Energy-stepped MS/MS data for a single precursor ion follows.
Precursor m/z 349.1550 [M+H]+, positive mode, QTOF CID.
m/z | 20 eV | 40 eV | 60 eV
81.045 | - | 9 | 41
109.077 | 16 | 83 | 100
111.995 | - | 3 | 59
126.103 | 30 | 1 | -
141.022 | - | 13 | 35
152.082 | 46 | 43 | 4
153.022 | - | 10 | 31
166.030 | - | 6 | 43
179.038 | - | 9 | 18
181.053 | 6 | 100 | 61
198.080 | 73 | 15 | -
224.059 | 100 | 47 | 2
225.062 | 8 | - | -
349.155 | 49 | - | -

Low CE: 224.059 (C10H11ClN3O+) most intense. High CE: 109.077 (C6H9N2+) most intense.
What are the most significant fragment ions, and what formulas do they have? 224.059 C10H11ClN3O+; 198.080 C9H13ClN3+; 181.053 C9H10ClN2+; 179.038 C9H8ClN2+; 153.022 C7H6ClN2+; 152.082 C7H10N3O+; 141.022 C6H6ClN2+; 126.103 C6H12N3+
Formula: C16H21ClN6O
What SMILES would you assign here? O=C(NCCCn1cccn1)NC1CCN(c2ncccc2Cl)C1
Known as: 3-[1-(3-chloropyridin-2-yl)pyrrolidin-3-yl]-1-[3-(1H-pyrazol-1-yl)propyl]urea
